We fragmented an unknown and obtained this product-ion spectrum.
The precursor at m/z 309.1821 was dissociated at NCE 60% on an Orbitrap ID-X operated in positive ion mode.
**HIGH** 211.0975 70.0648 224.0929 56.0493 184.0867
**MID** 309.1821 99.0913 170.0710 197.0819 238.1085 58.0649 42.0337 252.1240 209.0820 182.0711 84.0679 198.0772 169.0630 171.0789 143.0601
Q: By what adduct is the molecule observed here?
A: [M+H]+
Q: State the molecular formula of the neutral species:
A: C17H20N6
Q: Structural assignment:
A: C1CN(c2cc3c(nn2)N2CCN3c3ccccc32)CCN1C
